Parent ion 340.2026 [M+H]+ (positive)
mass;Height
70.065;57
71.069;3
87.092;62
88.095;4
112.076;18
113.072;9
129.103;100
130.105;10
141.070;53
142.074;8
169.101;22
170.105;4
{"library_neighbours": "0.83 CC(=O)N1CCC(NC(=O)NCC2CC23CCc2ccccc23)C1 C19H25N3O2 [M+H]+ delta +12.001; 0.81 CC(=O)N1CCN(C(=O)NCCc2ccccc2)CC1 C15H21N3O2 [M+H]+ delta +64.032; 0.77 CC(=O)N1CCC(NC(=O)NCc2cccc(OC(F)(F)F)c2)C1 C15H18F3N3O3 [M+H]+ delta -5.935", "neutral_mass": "339.1947", "formula": "C20H25N3O2", "smiles": "CC(=O)N1CCC(NC(=O)NC(C)Cc2ccc3ccccc3c2)C1", "instrument": "Bruker timsTOF Pro 2", "collision_energy": "40 eV", "ccs": "173.4"}
